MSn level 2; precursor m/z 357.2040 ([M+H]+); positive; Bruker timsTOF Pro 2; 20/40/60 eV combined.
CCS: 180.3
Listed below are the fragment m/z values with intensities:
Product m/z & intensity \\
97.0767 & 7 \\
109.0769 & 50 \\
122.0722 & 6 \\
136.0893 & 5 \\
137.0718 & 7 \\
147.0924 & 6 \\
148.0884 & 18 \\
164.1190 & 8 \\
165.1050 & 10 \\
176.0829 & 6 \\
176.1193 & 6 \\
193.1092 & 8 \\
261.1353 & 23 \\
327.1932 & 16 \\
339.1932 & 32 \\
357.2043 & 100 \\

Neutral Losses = H2O (water) to 339.1932, CH2O (formaldehyde) to 327.1932
Formula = C18H24N6O2
Smiles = Cc1c(-c2cc(CNC3CCOC3c3cnn(C)c3C)on2)cnn1C
